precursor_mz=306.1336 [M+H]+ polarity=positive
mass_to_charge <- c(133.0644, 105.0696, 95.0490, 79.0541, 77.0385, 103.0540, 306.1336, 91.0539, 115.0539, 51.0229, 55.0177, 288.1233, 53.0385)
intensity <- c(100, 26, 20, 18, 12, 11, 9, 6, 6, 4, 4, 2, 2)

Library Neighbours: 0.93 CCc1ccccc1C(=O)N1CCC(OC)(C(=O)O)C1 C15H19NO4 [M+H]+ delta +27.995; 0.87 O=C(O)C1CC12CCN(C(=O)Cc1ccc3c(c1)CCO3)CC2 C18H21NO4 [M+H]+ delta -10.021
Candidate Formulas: C16H19NO5 (0.0 ppm), C14H21F2NO2S (+0.7 ppm), C7H21F2N7S2 (-1.5 ppm), C13H20FNO6 (-3.7 ppm); 16 CHNOPSFCl formulas within 5 ppm
Formula: C16H19NO5
Precursor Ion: C16H20NO5+
Fragments: 133.0644 C9H9O+, 105.0696 C8H9+, 95.0490 C6H7O+, 79.0541 C6H7+, 77.0385 C6H5+
Diagnostic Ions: 91.0539 = benzyl/tropylium; 77.0385 = phenyl
Smiles: C(=O)(O)CC1COCCN1C(=O)C1OCCc2ccccc21
Instrument: Orbitrap ID-X, MSn scans merged into one pseudo-MS2
Collision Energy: NCE 15/20/40/60 merged
